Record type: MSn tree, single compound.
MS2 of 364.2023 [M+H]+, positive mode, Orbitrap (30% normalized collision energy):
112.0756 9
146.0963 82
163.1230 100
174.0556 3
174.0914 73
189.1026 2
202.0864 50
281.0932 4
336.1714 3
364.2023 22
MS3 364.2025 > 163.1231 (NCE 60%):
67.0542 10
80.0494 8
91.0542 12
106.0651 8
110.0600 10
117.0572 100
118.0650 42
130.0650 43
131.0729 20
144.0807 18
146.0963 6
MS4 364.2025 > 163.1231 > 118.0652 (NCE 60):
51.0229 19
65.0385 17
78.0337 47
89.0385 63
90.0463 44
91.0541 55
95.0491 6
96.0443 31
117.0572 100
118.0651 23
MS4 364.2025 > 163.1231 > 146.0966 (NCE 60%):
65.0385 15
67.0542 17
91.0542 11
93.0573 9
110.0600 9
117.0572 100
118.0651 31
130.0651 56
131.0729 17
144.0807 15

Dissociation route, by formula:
C22H26N3O2+ -(C12H11NO2)-> C10H15N2+ -(C2H7N)-> C8H8N+
C22H26N3O2+ -(C12H11NO2)-> C10H15N2+ -(H3N)-> C10H12N+
Write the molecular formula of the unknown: C22H25N3O2
Structure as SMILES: CCOc1cccc2[nH]cc(CC(=O)NCC3(c4ccccn4)CCC3)c12
